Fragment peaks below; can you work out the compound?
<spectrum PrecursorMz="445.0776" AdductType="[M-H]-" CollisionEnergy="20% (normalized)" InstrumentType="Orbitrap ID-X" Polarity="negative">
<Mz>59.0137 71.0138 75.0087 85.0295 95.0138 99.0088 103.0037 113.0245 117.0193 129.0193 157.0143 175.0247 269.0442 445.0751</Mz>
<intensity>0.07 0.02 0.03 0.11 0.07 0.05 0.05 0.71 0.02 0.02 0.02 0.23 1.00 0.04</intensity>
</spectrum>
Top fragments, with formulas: 175.0247 C6H7O6-; 113.0245 C5H5O3-; 103.0037 C3H3O4-; 99.0088 C4H3O3-; 95.0138 C5H3O2-; 85.0295 C4H5O2-; 59.0137 C2H3O2-. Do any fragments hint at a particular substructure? 175.0247 = glucuronate minus water; 113.0245 = hexuronic-acid or hexose ring fragment; 59.0137 = acetate or sugar cross-ring ion. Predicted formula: C21H18O11. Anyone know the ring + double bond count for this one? 13. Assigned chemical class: Phenylpropanoids and polyketides > Flavonoids > Flavonoid glycosides. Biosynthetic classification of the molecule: Shikimates and Phenylpropanoids > Flavonoids. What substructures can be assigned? carboxylic acid; phenol; alcohol; glycoside; benzene ring. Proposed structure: O=C(O)C1OC(Oc2cc(O)c3c(=O)cc(-c4ccc(O)cc4)oc3c2)C(O)C(O)C1O. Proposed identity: apigenin-7-O-glucuronide.
